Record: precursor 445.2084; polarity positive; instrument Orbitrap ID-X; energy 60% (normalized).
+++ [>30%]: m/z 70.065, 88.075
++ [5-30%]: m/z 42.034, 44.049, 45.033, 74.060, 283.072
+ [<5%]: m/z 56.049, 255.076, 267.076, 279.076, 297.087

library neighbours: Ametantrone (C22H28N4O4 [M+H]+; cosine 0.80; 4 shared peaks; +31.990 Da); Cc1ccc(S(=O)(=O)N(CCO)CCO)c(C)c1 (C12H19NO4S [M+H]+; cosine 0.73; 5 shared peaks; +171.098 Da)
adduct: [M+H]+
neutral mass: 444.2009
formula: C22H28N4O6
precursor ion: C22H29N4O6+
name: mitoxantrone
smiles: O=C1c2c(O)ccc(O)c2C(=O)c2c(NCCNCCO)ccc(NCCNCCO)c21
